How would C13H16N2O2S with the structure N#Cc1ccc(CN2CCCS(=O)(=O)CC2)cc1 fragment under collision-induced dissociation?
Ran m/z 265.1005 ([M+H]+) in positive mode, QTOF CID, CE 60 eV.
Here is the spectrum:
89.039=999; 116.050=826; 90.038=122
Collision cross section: 163.9
